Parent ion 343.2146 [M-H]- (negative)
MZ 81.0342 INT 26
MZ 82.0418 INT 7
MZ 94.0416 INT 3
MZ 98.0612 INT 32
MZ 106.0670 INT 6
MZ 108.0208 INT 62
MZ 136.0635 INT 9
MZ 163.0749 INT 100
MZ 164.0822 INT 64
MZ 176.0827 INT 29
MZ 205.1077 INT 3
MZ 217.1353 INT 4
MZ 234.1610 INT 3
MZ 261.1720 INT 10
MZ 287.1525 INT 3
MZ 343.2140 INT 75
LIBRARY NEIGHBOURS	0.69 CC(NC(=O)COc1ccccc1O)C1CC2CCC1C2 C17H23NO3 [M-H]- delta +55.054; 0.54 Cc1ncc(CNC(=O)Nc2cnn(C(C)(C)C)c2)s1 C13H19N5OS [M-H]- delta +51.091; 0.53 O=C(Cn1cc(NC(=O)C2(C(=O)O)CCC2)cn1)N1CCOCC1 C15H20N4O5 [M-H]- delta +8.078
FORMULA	C19H28N4O2
FRAGMENTS	261.1720 C14H21N4O-, 176.0827 C9H10N3O-, 164.0822 C8H10N3O-, 136.0635 C7H8N2O-, 108.0208 C4H2N3O-, 98.0612 C5H8NO-, 82.0418 C3H4N3-, 81.0342 C5H5O-
SMILES	CC1CC1C(=O)Nc1cnn(CC2CCCCN2C(=O)C2CC2C)c1
INSTRUMENT	Bruker timsTOF Pro 2
COLLISION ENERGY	40 eV
CCS	193.9
